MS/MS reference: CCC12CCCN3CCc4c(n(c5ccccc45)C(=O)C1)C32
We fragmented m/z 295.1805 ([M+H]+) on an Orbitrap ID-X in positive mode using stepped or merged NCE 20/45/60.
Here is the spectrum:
44.0493  9 <C2H6N+>; 70.0648  8 <C4H8N+>; 84.0804  6 <C5H10N+>; 144.0805  6 <C10H10N+>;
197.0834  5 <C13H11NO+>; 222.0912  3 <C15H12NO+>; 223.0991  5 <C15H13NO+>; 225.1147  3 <C15H15NO+>;
226.1225  5 <C15H16NO+>; 237.1147  3 <C16H15NO+>; 238.1226  21 <C16H16NO+>; 252.1382  5 <C17H18NO+>;
253.1697  3 <C17H21N2+>; 264.1382  3 <C18H18NO+>; 266.1526  6 <C18H20NO+>; 295.1801  100 <C19H23N2O+>
